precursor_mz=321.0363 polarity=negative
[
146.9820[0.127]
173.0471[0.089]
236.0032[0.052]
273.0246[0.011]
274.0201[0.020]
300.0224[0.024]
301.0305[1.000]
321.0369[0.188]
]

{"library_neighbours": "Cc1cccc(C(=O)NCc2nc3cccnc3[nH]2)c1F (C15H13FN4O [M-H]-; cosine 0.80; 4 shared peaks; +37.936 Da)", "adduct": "[M-H]-", "neutral_mass": "322.0433", "formula": "C14H9ClF2N4O", "precursor_ion": "C14H8ClF2N4O-", "fragments": "301.0305 C14H7ClFN4O-, 173.0471 C8H5N4O-, 146.9820 C6H2ClF2-", "smiles": "Cc1ccn2c(NC(=O)c3cc(F)c(Cl)cc3F)nnc2c1", "instrument": "Bruker timsTOF Pro 2", "collision_energy": "20 eV", "ccs": "170.7"}
